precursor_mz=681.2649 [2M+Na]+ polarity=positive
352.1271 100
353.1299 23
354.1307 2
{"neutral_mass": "329.1376", "formula": "C17H19N3O4", "precursor_ion": "C34H38N6NaO8+", "rdbe": "10", "instrument": "Bruker timsTOF Pro 2", "collision_energy": "20 eV", "ccs": "252.4"}
